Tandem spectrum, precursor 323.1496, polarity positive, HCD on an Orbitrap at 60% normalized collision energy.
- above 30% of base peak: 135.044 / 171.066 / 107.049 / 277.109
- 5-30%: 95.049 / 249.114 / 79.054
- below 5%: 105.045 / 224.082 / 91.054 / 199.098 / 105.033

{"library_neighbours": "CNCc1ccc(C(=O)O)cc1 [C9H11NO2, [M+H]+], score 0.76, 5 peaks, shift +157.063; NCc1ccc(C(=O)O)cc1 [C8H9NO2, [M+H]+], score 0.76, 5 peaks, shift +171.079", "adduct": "[M+H]+", "neutral_mass": "322.1430", "candidate_formulas": "C18H18N4O2 (-2.0 ppm), C15H24F2O3S (+2.8 ppm), C12H23ClF4N2O (-3.7 ppm), C11H23FN6S2 (+4.2 ppm); 20 CHNOPSFCl formulas within 5 ppm", "formula": "C18H18N4O2", "diagnostic_ions": "135.044 = methylenedioxybenzyl or methoxybenzoyl; 105.033 = benzoyl", "groups": "amide, methoxy, benzene ring, pyridine", "smiles": "COc1ccccc1C(=O)Nc1cccn2nc(C3CCC3)nc12", "name": "N-{2-CYCLOBUTYL-[1,2,4]TRIAZOLO[1,5-A]PYRIDIN-8-YL}-2-METHOXYBENZAMIDE"}
